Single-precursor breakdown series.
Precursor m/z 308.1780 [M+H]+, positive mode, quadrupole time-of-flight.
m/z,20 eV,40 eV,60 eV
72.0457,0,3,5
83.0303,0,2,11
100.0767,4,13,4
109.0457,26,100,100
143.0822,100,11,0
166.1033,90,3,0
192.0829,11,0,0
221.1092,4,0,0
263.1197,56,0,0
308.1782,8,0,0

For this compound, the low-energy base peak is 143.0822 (C6H11N2O2+) and the high-energy base peak is 109.0457 (C7H6F+).
{"fragments": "263.1197 C14H16FN2O2+, 192.0829 C11H11FNO+, 166.1033 C10H13FN+, 143.0822 C6H11N2O2+, 109.0457 C7H6F+, 100.0767 C5H10NO+", "formula": "C16H22FN3O2", "smiles": "CN(C)C(=O)CCNC(=O)N(Cc1ccccc1F)C1CC1"}
